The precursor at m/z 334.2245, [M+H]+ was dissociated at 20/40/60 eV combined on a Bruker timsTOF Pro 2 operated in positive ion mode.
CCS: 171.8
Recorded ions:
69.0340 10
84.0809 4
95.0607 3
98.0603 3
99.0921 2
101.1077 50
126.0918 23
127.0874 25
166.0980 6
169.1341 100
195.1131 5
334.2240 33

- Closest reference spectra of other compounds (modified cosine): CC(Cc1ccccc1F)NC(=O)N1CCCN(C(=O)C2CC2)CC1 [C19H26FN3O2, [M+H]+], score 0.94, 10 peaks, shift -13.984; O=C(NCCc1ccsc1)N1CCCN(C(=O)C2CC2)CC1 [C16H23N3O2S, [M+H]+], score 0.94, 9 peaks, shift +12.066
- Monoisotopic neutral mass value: 333.2165
- What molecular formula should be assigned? C17H27N5O2
- Precursor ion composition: C17H28N5O2+
- SMILES: Cn1cc(CCCNC(=O)N2CCCN(C(=O)C3CC3)CC2)cn1
- Identity: 4-cyclopropanecarbonyl-N-[3-(1-methyl-1H-pyrazol-4-yl)propyl]-1,4-diazepane-1-carboxamide
